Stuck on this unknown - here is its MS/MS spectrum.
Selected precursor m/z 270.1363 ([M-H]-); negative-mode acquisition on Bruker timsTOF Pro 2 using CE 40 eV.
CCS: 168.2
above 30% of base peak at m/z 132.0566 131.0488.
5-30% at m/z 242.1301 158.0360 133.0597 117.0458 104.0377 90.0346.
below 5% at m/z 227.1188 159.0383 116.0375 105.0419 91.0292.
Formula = C14H17N5O
Name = N-[3-(1H-1,2,3,4-tetrazol-1-yl)phenyl]cyclohexanecarboxamide
Smiles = O=C(Nc1cccc(-n2cnnn2)c1)C1CCCCC1
